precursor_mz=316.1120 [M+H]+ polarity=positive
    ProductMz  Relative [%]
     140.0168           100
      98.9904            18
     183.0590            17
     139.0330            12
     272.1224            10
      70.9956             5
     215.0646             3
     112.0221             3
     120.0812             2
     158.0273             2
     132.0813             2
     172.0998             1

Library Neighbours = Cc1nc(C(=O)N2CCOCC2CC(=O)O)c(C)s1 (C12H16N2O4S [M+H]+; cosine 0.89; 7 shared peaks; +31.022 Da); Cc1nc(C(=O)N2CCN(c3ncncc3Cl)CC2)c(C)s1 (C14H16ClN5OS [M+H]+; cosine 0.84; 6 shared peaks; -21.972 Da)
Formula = C16H17N3O2S
Fragments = 183.0590 C8H11N2OS+; 140.0168 C6H6NOS+; 139.0330 C6H7N2S+
Smiles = Cc1nc(C(=O)N2CCN(c3ccccc3)C(=O)C2)c(C)s1
Name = 4-(2,5-dimethyl-1,3-thiazole-4-carbonyl)-1-phenylpiperazin-2-one
Instrument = Bruker timsTOF Pro 2
Collision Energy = 40 eV
Ccs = 171.8
